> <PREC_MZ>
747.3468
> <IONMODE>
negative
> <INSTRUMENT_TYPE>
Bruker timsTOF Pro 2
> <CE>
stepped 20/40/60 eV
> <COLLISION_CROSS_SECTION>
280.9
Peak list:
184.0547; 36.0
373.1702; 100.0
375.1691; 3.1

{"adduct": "[2M-H]-", "formula": "C19H26N4O2S", "smiles": "CC(C)Cc1ccccc1CNC(=O)Nc1nnc(C2CCOCC2)s1", "name": "1-{[2-(2-methylpropyl)phenyl]methyl}-3-[5-(oxan-4-yl)-1,3,4-thiadiazol-2-yl]urea"}
